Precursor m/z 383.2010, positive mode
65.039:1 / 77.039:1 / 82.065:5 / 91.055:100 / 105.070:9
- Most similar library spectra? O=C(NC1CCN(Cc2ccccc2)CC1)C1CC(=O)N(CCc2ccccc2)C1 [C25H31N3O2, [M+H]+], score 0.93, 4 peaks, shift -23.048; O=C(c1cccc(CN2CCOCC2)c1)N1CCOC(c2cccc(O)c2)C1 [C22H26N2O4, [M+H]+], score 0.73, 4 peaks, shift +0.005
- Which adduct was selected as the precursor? [M+H]+
- Formula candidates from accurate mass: C19H30N2O4S (+2.9 ppm), C11H26N8O7 (+3.3 ppm), C18H33Cl2FN2O (-4.4 ppm), C16H34N2O4S2 (-6.0 ppm); 67 CHNOPSFCl formulas within 10 ppm
- Which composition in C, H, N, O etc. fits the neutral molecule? C19H30N2O4S
- Fragment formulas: 82.065 C5H8N+
- Which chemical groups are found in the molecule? carboxylic acid, tertiary amine, sulfonamide, benzene ring, piperidine
- SMILES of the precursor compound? CCN(CC(=O)O)C1CCN(S(=O)(=O)c2ccccc2C(C)(C)C)CC1
- Instrument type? Bruker timsTOF Pro 2
- Energy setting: 60 eV
- CCS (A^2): 190.5
